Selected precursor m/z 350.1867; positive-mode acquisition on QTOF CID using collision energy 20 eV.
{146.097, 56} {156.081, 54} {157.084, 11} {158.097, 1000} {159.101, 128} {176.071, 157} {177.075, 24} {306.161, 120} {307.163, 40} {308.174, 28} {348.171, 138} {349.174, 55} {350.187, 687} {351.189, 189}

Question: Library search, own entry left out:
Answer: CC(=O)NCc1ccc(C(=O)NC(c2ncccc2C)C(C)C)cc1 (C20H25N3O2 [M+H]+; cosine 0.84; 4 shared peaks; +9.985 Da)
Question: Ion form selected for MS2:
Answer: [M+H]+
Question: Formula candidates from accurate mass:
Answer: C21H23N3O2 (+1.1 ppm), C16H23F4N3O (+4.9 ppm), C13H28ClN7S (-6.1 ppm), C9H20F5N9 (+9.3 ppm); 39 CHNOPSFCl formulas within 10 ppm
Question: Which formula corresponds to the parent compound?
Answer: C21H23N3O2
Question: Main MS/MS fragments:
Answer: 306.161 C19H20N3O+, 176.071 C10H10NO2+, 158.097 C11H12N+, 156.081 C11H10N+, 146.097 C10H12N+
Question: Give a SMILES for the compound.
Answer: CC(=O)Nc1cc(C(=O)NCc2cccc(N3CC=CC3)c2)ccc1C
